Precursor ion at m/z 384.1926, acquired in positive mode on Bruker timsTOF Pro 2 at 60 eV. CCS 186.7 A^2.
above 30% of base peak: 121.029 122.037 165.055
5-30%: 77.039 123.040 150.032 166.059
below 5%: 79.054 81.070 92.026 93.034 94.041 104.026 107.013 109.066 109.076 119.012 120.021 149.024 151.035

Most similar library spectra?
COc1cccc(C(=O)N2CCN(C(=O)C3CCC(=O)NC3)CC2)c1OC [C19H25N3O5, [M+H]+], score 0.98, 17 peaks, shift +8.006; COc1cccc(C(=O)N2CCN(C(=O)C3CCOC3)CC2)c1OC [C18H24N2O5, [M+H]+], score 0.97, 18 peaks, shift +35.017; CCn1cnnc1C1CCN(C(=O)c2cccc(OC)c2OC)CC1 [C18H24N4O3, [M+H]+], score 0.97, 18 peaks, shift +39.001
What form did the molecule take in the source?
[M+H]+
Monoisotopic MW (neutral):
383.1845
Formula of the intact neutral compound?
C21H25N3O4
For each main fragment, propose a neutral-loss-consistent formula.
165.055 C9H9O3+; 121.029 C7H5O2+; 77.039 C6H5+
Diagnostic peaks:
77.039 = phenyl
What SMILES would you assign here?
C(=O)(Nc1cc(C)ccn1)C1CCN(C(=O)c2cccc(OC)c2OC)CC1
Can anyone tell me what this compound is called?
1-(2,3-dimethoxybenzoyl)-N-(4-methylpyridin-2-yl)piperidine-4-carboxamide
